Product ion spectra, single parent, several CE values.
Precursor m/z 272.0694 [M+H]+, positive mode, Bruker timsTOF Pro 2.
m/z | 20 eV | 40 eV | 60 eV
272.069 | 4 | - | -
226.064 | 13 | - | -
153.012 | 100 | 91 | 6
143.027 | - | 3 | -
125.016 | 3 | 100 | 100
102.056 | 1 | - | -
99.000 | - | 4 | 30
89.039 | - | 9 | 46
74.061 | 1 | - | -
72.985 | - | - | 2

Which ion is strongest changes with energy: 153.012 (C8H6ClO+) at the low end, 125.016 (C7H6Cl+) at the high end.
Formula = C12H14ClNO4
Smiles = Cc1cc(Cl)cc(C(=O)NCC(C)(O)C(=O)O)c1
